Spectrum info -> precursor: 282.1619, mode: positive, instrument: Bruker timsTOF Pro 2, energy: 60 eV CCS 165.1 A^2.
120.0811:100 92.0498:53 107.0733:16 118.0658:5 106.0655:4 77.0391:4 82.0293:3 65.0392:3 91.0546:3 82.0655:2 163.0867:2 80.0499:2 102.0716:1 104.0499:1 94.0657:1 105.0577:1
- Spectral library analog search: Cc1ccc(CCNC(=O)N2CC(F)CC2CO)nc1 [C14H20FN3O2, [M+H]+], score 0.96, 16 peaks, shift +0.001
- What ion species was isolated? [M+H]+
- Top-ranked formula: C14H20FN3O2
- Which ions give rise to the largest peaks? 120.0811 C8H10N+; 107.0733 C7H9N+; 92.0498 C6H6N+
- Enter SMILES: C1C(F)CC(CO)N1C(=O)NCCc1ncccc1C
